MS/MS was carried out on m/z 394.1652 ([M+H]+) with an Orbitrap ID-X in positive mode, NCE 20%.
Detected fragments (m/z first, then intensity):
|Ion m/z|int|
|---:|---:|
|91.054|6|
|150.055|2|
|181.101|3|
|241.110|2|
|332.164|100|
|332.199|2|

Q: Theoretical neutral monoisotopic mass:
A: 393.1576
Q: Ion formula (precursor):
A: C23H24NO5+
Q: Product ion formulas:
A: 332.164 C22H22NO2+, 91.054 C7H7+
Q: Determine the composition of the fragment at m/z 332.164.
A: C22H22NO2+
Q: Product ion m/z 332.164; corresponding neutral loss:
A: CH2O3
Q: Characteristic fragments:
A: 91.054 = benzyl/tropylium
Q: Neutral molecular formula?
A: C23H23NO5
Q: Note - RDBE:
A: 13
Q: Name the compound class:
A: Organic acids and derivatives > Carboxylic acids and derivatives > Amino acids, peptides, and analogues
Q: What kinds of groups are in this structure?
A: carboxylic acid; alcohol; primary amine; benzene ring
Q: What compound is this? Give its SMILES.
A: C(O)(c1ccc(OCc2ccccc2)c(OCc2ccccc2)c1)C(N)C(=O)O
